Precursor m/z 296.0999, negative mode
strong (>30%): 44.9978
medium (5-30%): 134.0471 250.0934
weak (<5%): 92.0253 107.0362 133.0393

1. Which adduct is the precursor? [M+HCOO]-
2. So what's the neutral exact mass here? 251.1018
3. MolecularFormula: C10H13N5O3
4. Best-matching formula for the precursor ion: C11H14N5O5-
5. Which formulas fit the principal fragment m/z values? 250.0934 C10H12N5O3-, 134.0471 C5H4N5-
6. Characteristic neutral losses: CH2O2 (formic acid from the adduct) to 250.0934
7. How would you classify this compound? Purine nucleosides / Purine 3-deoxyribonucleosides
8. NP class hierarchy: Carbohydrates; Nucleosides; Purine nucleos(t)ides
9. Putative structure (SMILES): Nc1ncnc2c1ncn2C1OC(CO)CC1O
10. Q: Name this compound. Cordycepin
11. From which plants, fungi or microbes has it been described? Cordyceps militaris, Ophiocordyceps sinensis, Aspergillus nidulans
12. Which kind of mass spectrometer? Orbitrap ID-X, MSn scans merged into one pseudo-MS2
13. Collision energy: NCE 15/20/40/60 merged
